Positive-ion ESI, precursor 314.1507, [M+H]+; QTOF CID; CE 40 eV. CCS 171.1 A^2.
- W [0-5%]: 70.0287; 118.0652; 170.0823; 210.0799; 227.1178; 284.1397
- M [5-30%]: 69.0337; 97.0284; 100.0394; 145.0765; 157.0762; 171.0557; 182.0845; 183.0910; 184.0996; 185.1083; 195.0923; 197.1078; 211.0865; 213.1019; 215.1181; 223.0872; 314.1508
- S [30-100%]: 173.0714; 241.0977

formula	C17H19N3O3
smiles	O=C(C1CCOC1c1nccn1-c1ccccc1)N1CC(O)C1
